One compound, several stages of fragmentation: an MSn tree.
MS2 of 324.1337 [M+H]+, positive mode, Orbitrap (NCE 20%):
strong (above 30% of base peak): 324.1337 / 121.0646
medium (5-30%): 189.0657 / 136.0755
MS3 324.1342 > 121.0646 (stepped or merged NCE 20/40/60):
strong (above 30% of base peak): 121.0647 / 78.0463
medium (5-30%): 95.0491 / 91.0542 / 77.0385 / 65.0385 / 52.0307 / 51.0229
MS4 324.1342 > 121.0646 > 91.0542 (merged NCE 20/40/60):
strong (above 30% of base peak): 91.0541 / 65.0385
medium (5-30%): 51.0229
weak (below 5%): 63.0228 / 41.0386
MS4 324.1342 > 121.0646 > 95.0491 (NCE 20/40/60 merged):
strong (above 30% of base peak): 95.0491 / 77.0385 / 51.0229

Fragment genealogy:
C18H18N3O3+ -(C10H9N3O2)-> C8H9O+ -(CH2O)-> C7H7+
C18H18N3O3+ -(C10H9N3O2)-> C8H9O+ -(C2H2)-> C6H7O+
1. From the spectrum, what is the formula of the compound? C18H17N3O3
2. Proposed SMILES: COc1ccc(CNC(=O)c2cnc3ccc(C)cn3c2=O)cc1
